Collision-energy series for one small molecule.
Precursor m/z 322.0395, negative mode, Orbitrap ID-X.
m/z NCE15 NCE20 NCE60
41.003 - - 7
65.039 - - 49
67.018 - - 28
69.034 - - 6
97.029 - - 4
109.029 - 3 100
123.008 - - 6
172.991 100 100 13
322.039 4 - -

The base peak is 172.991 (C6H5O4S-) when the collision energy is low and 109.029 (C6H5O2-) when it is high.
ADDUCT	[M-H]-
FRAGMENTS	172.991 C6H5O4S-, 109.029 C6H5O2-, 65.039 C5H5-
FORMULA	C14H13NO6S
SMILES	O=S(=O)(c1ccc(O)cc1O)N1Cc2cc(O)cc(O)c2C1
NAME	PS10
